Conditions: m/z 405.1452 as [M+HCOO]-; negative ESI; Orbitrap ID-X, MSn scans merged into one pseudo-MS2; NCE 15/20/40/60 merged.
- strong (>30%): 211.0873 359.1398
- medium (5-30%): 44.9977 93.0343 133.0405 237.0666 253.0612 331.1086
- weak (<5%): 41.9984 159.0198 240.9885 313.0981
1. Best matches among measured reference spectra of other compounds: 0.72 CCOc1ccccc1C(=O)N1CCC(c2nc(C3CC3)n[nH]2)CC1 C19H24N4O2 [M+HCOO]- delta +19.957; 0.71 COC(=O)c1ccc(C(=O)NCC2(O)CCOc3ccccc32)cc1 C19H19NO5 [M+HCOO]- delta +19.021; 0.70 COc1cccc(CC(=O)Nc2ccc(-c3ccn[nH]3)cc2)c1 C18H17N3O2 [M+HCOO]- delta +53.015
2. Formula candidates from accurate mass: C14H30ClFN2OS2 (-0.6 ppm), C22H20N2O3 (-1.1 ppm), C13H26ClFN2O6 (+1.8 ppm), C19H21FN2O4 (-4.3 ppm); 44 CHNOPSFCl formulas within 5 ppm
3. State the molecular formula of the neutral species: C22H20N2O3
4. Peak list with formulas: 359.1398 C22H19N2O3-; 331.1086 C20H15N2O3-; 313.0981 C20H13N2O2-; 253.0612 C14H9N2O3-; 237.0666 C14H9N2O2-; 211.0873 C13H11N2O-; 133.0405 C7H5N2O-; 93.0343 C6H5O-
5. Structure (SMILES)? CCOc1ccccc1C(=O)Nc1cccc(NC(=O)c2ccccc2)c1
